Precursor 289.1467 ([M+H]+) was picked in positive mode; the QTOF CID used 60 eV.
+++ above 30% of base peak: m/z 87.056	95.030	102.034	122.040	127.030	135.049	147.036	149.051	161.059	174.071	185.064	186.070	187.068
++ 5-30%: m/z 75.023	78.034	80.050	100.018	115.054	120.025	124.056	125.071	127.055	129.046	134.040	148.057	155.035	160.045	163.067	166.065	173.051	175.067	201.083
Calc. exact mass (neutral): 288.1386. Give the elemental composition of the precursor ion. C15H18FN4O+. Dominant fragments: 187.068 C11H8FN2+; 185.064 C12H8FN+; 149.051 C8H6FN2+; 147.036 C8H4FN2+; 122.040 C7H5FN+. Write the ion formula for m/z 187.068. C11H8FN2+. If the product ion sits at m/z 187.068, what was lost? C4H10N2O. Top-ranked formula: C15H17FN4O. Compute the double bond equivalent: 9. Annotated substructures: aniline nitrogen, nitrile, urea, benzene ring, piperidine, aryl fluoride. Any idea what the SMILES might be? N#Cc1c(F)cccc1N1CCC(N2CCNC2=O)CC1.
